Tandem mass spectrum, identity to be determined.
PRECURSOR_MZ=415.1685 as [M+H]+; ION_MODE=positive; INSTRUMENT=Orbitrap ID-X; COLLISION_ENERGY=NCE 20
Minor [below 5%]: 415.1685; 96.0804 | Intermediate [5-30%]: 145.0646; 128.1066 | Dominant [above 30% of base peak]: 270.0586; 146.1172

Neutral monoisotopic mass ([M+H]+): 415.1685 - 1.0073 = 414.1612 Da
Mass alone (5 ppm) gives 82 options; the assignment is C22H26N2O4S, error -0.3 ppm, RDBE 11.
Explained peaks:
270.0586 C15H12NO2S+, loss of C7H15NO2
146.1172 C7H16NO2+, loss of C15H11NO2S
145.0646 C10H9O+, loss of C12H18N2O3S
128.1066 C7H14NO+, loss of C15H13NO3S
96.0804 C6H10N+, loss of C16H17NO4S
Assign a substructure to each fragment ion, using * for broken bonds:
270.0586 *C(=O)c1ccsc1NC(=O)c1ccc2c(c1)CCC2
146.1172 *N1CCC(O)(COC)CC1
145.0646 *C(=O)c1ccc2c(c1)CCC2
128.1066 *N1CCC(*)(COC)CC1
Everything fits COCC1(O)CCN(C(=O)c2ccsc2NC(=O)c2ccc3c(c2)CCC3)CC1, a C22H26N2O4S molecule.
